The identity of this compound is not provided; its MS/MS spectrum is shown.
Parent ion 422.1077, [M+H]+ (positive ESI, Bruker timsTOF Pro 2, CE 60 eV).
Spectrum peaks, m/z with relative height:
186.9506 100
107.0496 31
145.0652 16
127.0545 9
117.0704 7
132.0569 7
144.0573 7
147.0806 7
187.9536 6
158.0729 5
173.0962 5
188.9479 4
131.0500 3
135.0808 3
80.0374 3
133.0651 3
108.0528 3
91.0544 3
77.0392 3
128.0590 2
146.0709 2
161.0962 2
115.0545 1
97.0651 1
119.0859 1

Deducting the [M+H]+ adduct from the precursor gives 422.1077 - 1.0073 = 421.1004 Da.
The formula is C19H24BrN3O3 (+0.8 ppm, RDBE 9).
Fragment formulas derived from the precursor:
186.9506 C5H4BrN2O+, loss of C14H21NO2
173.0962 C12H13O+, loss of C7H12BrN3O2
147.0806 C10H11O+, loss of C9H14BrN3O2
145.0652 C10H9O+, loss of C9H16BrN3O2
135.0808 C9H11O+, loss of C10H14BrN3O2
131.0500 C9H7O+, loss of C10H18BrN3O2
127.0545 C10H7+, loss of C9H18BrN3O3
117.0704 C9H9+, loss of C10H16BrN3O3
107.0496 C7H7O+, loss of C12H18BrN3O2
Compound: CCOc1ccc(C2(CNC(=O)c3nn(C)cc3Br)CCOCC2)cc1; Formula: C19H24BrN3O3
